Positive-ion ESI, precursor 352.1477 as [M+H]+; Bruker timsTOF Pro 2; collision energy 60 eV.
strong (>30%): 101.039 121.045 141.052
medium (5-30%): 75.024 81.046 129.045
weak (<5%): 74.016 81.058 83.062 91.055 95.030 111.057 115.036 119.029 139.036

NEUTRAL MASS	351.1394
PRECURSOR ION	C17H20F2N3O3+
FRAGMENTS	141.052 C8H7F2+; 115.036 C6H5F2+; 81.058 C5H7N+
FORMULA	C17H19F2N3O3
RDBE	9
GROUPS	amide, benzene ring, aryl fluoride
SMILES	CCc1noc(COC2CN(C(=O)C(C)c3c(F)cccc3F)C2)n1
